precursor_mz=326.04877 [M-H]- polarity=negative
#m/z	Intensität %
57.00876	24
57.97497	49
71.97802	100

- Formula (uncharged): C12H14ClN5O2S
- Propose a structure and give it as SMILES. Cc1c(Cl)c(C(=O)NNC(=S)NCc2ccco2)nn1C
- Instrument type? Orbitrap ID-X
- Collision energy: NCE 60%
